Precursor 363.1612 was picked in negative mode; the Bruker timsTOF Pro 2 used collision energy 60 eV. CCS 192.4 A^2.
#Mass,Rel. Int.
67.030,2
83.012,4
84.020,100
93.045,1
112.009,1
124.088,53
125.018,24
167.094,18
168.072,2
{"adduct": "[M-H]-", "neutral_mass": "364.1681", "precursor_ion": "C16H23N6O2S-", "formula": "C16H24N6O2S", "smiles": "Cc1nc(CC(C)C)c(NC(=O)N2CCC(n3cn[nH]c3=O)CC2)s1"}
